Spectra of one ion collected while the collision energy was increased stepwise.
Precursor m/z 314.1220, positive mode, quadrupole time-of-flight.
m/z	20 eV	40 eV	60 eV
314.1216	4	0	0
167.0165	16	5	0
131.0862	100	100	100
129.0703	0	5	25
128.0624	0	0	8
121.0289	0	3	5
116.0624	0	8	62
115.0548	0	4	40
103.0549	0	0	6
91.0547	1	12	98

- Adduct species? [M+H]+
- Which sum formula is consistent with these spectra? C18H19NO2S
- SMILES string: CS(=O)c1ccc(C(=O)NCc2ccc3c(c2)CCC3)cc1
